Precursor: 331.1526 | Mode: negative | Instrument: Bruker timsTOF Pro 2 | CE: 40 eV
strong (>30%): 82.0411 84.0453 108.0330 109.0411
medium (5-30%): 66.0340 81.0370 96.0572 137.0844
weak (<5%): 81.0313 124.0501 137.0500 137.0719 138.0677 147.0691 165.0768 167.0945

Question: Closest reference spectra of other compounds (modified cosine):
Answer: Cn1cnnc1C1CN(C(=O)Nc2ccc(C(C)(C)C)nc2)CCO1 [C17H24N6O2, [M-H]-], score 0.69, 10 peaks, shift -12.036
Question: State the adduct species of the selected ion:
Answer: [M-H]-
Question: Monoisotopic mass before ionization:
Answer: 332.1597
Question: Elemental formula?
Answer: C15H20N6O3
Question: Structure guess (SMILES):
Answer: CCOc1ncccc1NC(=O)N1CCOC(c2nncn2C)C1
